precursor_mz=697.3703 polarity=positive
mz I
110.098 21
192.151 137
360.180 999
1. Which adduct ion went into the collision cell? [2M+Na]+
2. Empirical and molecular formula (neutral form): C19H23N5O
3. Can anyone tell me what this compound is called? 2-(1-{2-[(4-methyl-1H-pyrazol-1-yl)methyl]pyrrolidin-1-yl}ethyl)-5-phenyl-1,3,4-oxadiazole
4. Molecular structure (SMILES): Cc1cnn(CC2CCCN2C(C)c2nnc(-c3ccccc3)o2)c1
5. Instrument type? Bruker timsTOF Pro 2
6. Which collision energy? 20/40/60 eV combined
7. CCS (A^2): 264.8
